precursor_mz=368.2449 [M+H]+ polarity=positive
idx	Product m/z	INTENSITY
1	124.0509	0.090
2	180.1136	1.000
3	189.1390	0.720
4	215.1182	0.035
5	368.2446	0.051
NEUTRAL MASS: 367.2372
FORMULA: C21H29N5O
RDBE: 10
NAME: N-[1-(butan-2-yl)-5-methyl-1H-pyrazol-4-yl]-1H,2H,3H,4H,5H,11H,11aH-[1,4]diazepino[1,2-a]indole-2-carboxamide
SMILES: CCC(C)n1ncc(NC(=O)N2CCCN3c4ccccc4CC3C2)c1C
INSTRUMENT: Bruker timsTOF Pro 2
COLLISION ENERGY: 20 eV
CCS: 188.6
